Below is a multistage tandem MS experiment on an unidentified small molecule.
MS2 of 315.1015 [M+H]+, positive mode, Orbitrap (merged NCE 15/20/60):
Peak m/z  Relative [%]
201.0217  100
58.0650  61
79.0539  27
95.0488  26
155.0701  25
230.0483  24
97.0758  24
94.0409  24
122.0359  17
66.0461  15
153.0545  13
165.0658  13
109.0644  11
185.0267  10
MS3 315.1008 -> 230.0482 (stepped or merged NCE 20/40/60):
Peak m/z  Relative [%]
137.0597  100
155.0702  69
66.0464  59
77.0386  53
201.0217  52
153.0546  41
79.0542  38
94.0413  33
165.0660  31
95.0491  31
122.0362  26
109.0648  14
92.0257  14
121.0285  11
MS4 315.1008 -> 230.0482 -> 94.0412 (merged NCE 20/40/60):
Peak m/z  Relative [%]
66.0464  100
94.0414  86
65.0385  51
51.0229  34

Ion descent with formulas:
C13H19N2O5S+ -(C4H7NO)-> C9H12NO4S+ -(C3H6NO3S)-> C6H6O+
Formula: C13H18N2O5S
Smiles: COc1ccc(S(=O)(=O)NCC(=O)NC2CC2)cc1OC
